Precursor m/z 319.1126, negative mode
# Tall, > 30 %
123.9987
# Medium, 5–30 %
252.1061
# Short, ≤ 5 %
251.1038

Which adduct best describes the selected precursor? [M-H]-
So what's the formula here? C16H20N2O3S
Formula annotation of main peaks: 123.9987 C6H4OS-
Tentative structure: O=C(CSc1ccc(O)cc1)N1CCN(C(=O)C2CC2)CC1
Which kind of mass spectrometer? Bruker timsTOF Pro 2
CE: 20/40/60 eV combined
Collision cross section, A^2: 180.5
